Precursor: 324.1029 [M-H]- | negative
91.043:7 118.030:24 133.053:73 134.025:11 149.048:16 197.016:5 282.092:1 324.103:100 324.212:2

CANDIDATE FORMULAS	C14H19N3O4S (+1.7 ppm), C15H20FN3S2 (+5.9 ppm), C14H16FN3O5 (+8.5 ppm); 55 CHNOPSFCl formulas within 10 ppm
FORMULA	C14H19N3O4S
FRAGMENTS	133.053 C8H7NO-; 118.030 C7H4NO-; 91.043 C6H5N-
NAME	N-{4-[(4-acetylpiperazin-1-yl)sulfonyl]phenyl}acetamide
SMILES	CC(=O)Nc1ccc(S(=O)(=O)N2CCN(C(C)=O)CC2)cc1
INSTRUMENT	Bruker timsTOF Pro 2
COLLISION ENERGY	20/40/60 eV combined
CCS	178.1
